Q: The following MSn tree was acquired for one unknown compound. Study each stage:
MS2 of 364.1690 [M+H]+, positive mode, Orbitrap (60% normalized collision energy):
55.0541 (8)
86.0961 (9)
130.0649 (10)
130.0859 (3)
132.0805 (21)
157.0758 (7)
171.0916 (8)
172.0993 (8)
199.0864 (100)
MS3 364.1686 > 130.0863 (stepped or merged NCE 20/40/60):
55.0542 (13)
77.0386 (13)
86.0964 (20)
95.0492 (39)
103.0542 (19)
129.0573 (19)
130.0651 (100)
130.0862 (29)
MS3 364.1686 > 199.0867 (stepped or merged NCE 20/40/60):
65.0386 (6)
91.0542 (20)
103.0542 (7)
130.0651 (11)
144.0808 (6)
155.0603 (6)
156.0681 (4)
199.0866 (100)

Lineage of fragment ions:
C18H26N3O3S+ -(C6H15NO2S)-> C12H11N2O+
- Predicted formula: C18H25N3O3S
- Structure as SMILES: CS(=O)(=O)C(C)(C)CN(C)C(=O)c1cnn(-c2ccccc2C)c1C
